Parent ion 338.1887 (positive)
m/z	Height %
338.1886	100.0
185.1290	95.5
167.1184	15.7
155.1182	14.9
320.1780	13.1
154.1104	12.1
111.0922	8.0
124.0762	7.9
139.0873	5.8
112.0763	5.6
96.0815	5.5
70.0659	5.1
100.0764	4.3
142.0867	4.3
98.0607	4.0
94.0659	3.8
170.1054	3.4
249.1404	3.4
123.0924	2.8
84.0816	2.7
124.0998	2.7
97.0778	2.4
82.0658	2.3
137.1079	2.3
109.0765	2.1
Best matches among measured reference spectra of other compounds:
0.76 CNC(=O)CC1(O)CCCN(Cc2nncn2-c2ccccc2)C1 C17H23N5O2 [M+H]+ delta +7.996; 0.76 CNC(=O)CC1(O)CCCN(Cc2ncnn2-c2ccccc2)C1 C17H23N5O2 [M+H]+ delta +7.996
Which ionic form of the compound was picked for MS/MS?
[M+H]+
Candidate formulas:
C12H28ClN7S (-0.4 ppm), C19H28ClNO2 (+1.7 ppm), C17H24FN3O3 (+3.7 ppm), C10H27N9S2 (-4.9 ppm), C17H27ClF3N (+8.9 ppm); 31 CHNOPSFCl formulas within 10 ppm
Candidate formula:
C17H24FN3O3
MS2 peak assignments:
185.1290 C9H17N2O2+, 167.1184 C9H15N2O+, 155.1182 C8H15N2O+
What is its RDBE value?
7
Canonical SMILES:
c1ccc(NC(=O)CCN2CCN3CCOCC3(CO)C2)cc1F
Which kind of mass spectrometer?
Bruker timsTOF Pro 2
Which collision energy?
20/40/60 eV combined
Collision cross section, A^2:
182.6
